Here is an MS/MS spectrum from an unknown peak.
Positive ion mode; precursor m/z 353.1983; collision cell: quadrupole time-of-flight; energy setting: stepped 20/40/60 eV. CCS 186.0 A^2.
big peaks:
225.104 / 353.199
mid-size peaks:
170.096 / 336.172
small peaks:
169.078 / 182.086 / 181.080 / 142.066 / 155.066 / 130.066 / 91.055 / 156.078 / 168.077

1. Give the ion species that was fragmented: [M+H]+
2. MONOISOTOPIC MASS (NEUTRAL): 352.1899
3. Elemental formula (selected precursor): C20H25N4O2+
4. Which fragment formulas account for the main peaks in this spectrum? 336.172 C20H22N3O2+, 225.104 C14H13N2O+, 169.078 C11H9N2+
5. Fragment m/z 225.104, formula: C14H13N2O+
6. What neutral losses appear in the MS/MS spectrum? H3N (ammonia) to 336.172
7. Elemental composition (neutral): C20H24N4O2
8. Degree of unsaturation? 11
9. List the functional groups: amide; benzene ring; piperidine; pyrazole
10. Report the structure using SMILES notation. Cc1ccccc1-n1nc(C(=O)N2CCC(C(N)=O)CC2)c2c1CCC2
